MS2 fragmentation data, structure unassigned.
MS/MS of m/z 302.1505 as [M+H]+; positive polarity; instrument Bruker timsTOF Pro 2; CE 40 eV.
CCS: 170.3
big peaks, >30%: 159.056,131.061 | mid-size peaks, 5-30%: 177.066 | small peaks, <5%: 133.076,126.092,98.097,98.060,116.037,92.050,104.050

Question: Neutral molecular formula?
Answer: C16H19N3O3
Question: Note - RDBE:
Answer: 9
Question: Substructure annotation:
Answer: ester; lactam; benzene ring; imidazole
Question: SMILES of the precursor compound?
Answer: CCN1CC(COC(=O)c2ccc3c(c2)ncn3C)CC1=O
